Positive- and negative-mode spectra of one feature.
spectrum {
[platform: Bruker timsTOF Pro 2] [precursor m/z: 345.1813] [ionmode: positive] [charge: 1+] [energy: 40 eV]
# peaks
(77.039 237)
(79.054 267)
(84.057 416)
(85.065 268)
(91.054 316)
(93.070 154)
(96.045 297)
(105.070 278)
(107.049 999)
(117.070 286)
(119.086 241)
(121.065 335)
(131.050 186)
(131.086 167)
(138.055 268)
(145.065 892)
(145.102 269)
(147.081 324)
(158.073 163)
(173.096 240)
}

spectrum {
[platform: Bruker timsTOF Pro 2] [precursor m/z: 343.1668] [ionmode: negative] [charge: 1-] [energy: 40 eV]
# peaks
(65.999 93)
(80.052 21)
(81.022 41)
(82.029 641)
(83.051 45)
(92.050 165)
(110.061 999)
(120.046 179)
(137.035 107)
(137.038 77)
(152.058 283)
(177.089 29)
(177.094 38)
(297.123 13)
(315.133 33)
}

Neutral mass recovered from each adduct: 344.1740 from 345.1813 as [M+H]+, 344.1741 from 343.1668 as [M-H]-.
Question: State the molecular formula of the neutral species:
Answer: C19H24N2O4
Question: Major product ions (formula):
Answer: from the [M-H]- precursor, 152.058 C7H8N2O2-, 120.046 C7H6NO-, 110.061 C6H8NO-, 92.050 C6H6N-, 82.029 C4H4NO-
Question: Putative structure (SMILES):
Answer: CCc1noc(C)c1C(=O)NCc1cccc(OCC2CCCO2)c1
